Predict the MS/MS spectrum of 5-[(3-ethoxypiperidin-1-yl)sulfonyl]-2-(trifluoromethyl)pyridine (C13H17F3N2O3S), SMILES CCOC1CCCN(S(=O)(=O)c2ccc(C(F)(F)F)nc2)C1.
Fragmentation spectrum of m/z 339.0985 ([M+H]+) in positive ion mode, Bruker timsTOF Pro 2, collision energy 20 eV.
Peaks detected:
128.1078 4
239.0098 10
293.0570 100
295.0554 6
339.0989 7
